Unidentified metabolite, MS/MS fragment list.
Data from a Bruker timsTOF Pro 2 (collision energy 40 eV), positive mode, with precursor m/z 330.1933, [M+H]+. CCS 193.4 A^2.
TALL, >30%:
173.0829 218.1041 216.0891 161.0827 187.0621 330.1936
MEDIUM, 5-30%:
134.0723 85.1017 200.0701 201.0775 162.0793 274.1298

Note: [M+H]+ assumed; M = 330.1933 - 1.0073 = 329.1860 Da.
With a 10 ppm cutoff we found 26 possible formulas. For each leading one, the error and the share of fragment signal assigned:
C9H25ClFN9O +1.7 ppm, 40%
C17H23N5O2 +2.6 ppm, 100%
C17H31NOS2 +4.0 ppm, 55%
C9H27N7O4S +4.6 ppm, 40%
C12H24ClN9 +5.2 ppm, 61%
Since C17H23N5O2 explains more fragment intensity than any rival, it was chosen (+2.6 ppm, RDBE 9).
Top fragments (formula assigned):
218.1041 C10H12N5O+, loss of C7H12O
216.0891 C10H10N5O+, loss of C7H14O
187.0621 C9H7N4O+, loss of C8H17NO
173.0829 C9H9N4+, loss of C8H15NO2
161.0827 C8H9N4+, loss of C9H15NO2
Putative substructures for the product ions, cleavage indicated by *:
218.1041 *NCC(=O)Nc1ccc(-n2cncn2)cc1
216.0891 *NCC(=O)Nc1ccc(-n2cncn2)cc1
187.0621 *C(=O)Nc1ccc(-n2cncn2)cc1
161.0827 *Nc1ccc(-n2cncn2)cc1
Assigned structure CC(C)(C)C(C)C(=O)NCC(=O)Nc1ccc(-n2cncn2)cc1; molecular formula C17H23N5O2.
The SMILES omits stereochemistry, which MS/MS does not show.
